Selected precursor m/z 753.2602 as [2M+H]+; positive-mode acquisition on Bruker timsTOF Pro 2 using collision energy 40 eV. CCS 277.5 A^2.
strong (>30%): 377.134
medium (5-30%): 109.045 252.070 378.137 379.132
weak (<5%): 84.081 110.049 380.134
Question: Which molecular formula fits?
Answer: C19H21FN2O3S
Question: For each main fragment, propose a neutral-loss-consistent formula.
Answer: 109.045 C7H6F+
Question: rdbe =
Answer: 10
Question: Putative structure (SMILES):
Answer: O=C(NCc1ccc(F)cc1)c1cccc(S(=O)(=O)N2CCCCC2)c1
